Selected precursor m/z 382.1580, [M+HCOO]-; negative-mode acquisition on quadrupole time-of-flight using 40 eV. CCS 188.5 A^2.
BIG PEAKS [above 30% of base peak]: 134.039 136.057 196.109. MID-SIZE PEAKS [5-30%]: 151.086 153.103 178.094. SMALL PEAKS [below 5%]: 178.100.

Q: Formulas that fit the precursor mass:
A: C17H21F2N3O2 (-1.1 ppm), C12H27N5O2S2 (-2.4 ppm), C23H19N3 (+5.6 ppm), C14H25ClFN3O3 (+8.7 ppm); 37 CHNOPSFCl formulas within 10 ppm
Q: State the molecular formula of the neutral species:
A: C17H21F2N3O2
Q: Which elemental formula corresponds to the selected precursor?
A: C18H22F2N3O4-
Q: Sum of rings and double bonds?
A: 8
Q: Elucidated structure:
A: C1(CNC(=O)NCCc2ccc(F)cc2F)CC(=O)N(C2CC2)C1
